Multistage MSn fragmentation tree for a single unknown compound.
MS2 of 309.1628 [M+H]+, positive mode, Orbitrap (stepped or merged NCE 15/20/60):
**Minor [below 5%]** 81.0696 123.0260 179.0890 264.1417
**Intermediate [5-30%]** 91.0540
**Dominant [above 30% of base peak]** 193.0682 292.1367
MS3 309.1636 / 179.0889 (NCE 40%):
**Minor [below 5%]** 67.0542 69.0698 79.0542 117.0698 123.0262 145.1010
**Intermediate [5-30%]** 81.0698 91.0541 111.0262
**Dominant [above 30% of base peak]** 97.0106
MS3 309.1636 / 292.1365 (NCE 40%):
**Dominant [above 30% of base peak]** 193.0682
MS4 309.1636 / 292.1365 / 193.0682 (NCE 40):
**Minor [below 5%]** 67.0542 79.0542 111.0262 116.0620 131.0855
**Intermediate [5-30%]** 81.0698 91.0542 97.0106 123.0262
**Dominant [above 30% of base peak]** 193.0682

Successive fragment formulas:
C16H25N2O2S+, minus H3N gives C16H22NO2S+, minus C5H9NO gives C11H13OS+
Elemental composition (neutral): C16H24N2O2S. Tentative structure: CC(C)N(CC(N)=O)C(=O)c1csc(C2CCCCC2)c1.
